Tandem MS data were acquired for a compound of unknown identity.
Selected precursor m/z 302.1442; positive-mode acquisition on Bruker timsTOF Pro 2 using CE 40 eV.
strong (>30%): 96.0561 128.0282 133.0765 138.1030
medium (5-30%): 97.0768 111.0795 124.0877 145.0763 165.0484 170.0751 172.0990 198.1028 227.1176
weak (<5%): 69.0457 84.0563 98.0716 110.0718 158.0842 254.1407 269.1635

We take [M+H]+, so the intact neutral weighs 302.1442 - 1.0073 = 301.1369 Da.
Candidate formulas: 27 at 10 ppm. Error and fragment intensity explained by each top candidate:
C12H20FN5OS -1.1 ppm, 92%
C15H19N5S +2.7 ppm, 100%
C14H24ClN3S -3.4 ppm, 89%
C13H21FN3O2P +4.6 ppm, 95%
C12H23N5S2 -8.5 ppm, 85%
Scoring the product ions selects C15H19N5S (mass error +2.7 ppm, RDBE 9).
Assigned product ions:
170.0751 C7H12N3S+, loss of C8H8N2
165.0484 C8H9N2S+, loss of C7H11N3
138.1030 C7H12N3+, loss of C8H8N2S
133.0765 C8H9N2+, loss of C7H11N3S
128.0282 C4H6N3S+, loss of C11H14N2
124.0877 C6H10N3+, loss of C9H10N2S
111.0795 C5H9N3+, loss of C10H11N2S
98.0716 C4H8N3+, loss of C11H12N2S
96.0561 C4H6N3+, loss of C11H14N2S
Fragment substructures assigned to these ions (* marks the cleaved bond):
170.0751 *SCc1nnc(C)n1CCC
165.0484 *Sc1nc2cc(C)ccc2[nH]1
138.1030 *Cc1nnc(C)n1CCC
133.0765 *c1nc2cc(C)ccc2[nH]1
The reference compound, CCCn1c(C)nnc1CSc1nc2cc(C)ccc2[nH]1, has the formula C15H19N5S.
